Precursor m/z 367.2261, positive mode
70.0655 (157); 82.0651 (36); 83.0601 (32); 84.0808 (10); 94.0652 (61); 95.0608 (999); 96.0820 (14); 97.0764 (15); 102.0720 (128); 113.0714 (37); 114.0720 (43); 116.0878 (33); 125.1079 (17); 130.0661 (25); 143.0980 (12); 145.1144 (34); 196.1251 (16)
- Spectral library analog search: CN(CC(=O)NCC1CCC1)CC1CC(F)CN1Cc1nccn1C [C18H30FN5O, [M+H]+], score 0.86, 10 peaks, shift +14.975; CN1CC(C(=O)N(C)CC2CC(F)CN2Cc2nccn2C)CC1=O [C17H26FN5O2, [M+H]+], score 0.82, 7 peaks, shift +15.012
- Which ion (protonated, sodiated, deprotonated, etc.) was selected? [M+H]+
- What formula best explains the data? C17H27FN6O2
- Key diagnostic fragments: 70.0655 = pyrrolinium (proline/pyrrolidine immonium)
- SMILES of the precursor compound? CN(CC1CC(F)CN1Cc1nccn1C)C(=O)C1CCCN1C(N)=O
- Instrument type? Bruker timsTOF Pro 2
- Energy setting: 60 eV
- Collision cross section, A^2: 177.5
